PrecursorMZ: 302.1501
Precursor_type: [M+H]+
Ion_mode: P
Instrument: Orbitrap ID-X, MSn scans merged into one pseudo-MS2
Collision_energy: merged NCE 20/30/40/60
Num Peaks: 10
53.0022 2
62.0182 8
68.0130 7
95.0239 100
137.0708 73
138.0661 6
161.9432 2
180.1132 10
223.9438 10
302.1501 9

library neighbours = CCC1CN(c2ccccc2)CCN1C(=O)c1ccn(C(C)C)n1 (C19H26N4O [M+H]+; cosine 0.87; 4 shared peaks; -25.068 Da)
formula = C16H19N3O3
smiles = c12ccc(O)cc1OCCN(C(=O)c1cnn(C(C)C)c1)C2
name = 4-[1-(propan-2-yl)-1H-pyrazole-4-carbonyl]-2,3,4,5-tetrahydro-1,4-benzoxazepin-8-ol
